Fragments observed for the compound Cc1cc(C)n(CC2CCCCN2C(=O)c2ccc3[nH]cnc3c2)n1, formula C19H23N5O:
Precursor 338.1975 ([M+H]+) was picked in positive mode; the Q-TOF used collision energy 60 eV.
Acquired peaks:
90.0346 9 C6H4N+
98.0973 4 C6H12N+
117.0453 64 C7H5N2+
131.0610 17 C8H7N2+
145.0409 100 C8H5N2O+
242.1294 10 C14H16N3O+
